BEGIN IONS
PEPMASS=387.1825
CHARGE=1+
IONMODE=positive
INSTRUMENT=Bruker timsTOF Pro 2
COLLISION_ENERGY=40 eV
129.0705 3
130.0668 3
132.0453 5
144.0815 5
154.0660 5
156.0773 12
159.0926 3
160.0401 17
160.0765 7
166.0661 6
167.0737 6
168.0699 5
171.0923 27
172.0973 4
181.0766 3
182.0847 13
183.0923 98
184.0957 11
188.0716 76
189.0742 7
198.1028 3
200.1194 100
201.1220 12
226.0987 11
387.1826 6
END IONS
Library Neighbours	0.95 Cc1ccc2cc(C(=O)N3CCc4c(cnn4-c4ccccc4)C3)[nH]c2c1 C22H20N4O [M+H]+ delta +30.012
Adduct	[M+H]+
Candidate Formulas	C13H23FN10OS (-2.3 ppm), C23H22N4O2 (+2.5 ppm), C13H26N10S2 (-8.1 ppm); 94 CHNOPSFCl formulas within 10 ppm
Formula	C23H22N4O2
Rdbe	15
Groups	amide; benzene ring; indole; pyrazole
Smiles	n1(-c2ccccc2)ncc2c1CCN(C(=O)c1cc3ccc(OCC)cc3[nH]1)C2
